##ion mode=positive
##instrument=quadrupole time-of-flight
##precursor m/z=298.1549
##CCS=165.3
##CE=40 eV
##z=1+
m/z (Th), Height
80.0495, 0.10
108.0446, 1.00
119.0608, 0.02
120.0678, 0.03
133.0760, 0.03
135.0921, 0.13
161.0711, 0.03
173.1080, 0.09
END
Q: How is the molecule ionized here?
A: [M+H]+
Q: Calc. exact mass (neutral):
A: 297.1477
Q: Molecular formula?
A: C17H19N3O2
Q: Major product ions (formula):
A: 135.0921 C8H11N2+; 108.0446 C6H6NO+; 80.0495 C5H6N+
Q: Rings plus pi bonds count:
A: 10
Q: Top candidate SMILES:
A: Cc1cc[nH]c1C(=O)N1CC(C)C(=O)N(C)c2ccccc21
